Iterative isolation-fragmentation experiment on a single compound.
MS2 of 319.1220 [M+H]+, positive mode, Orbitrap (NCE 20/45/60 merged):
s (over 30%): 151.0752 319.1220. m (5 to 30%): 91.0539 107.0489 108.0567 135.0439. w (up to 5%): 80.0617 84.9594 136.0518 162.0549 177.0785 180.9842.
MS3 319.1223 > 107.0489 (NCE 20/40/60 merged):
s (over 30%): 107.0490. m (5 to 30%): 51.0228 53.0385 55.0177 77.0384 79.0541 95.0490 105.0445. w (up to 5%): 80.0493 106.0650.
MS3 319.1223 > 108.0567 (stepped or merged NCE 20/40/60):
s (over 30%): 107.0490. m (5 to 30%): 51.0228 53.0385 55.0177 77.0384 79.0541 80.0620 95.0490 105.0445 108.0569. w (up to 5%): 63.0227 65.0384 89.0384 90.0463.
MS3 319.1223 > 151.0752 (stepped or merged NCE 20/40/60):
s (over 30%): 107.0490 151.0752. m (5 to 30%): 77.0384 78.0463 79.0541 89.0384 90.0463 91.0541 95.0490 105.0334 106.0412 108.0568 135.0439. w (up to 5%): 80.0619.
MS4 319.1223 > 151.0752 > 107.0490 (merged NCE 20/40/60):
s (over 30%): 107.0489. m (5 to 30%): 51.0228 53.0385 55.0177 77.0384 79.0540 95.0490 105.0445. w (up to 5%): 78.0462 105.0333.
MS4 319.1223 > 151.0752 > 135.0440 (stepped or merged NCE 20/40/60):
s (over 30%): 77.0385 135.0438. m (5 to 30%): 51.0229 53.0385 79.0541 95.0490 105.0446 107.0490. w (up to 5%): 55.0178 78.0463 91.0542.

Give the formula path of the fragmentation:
C15H19N4O2S+ -(C8H12N4OS)-> C7H7O+
C15H19N4O2S+ -(C8H11N4OS)-> C7H8O+
C15H19N4O2S+ -(C6H8N4S)-> C9H11O2+ -(C2H4O)-> C7H7O+
C15H19N4O2S+ -(C6H8N4S)-> C9H11O2+ -(CH4)-> C8H7O2+
1. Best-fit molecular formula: C15H18N4O2S
2. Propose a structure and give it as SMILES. COc1ccc(Cc2nn3c(C(C)C)nnc3s2)cc1OC
3. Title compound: 6-(3,4-dimethoxybenzyl)-3-isopropyl[1,2,4]triazolo[3,4-b][1,3,4]thiadiazole
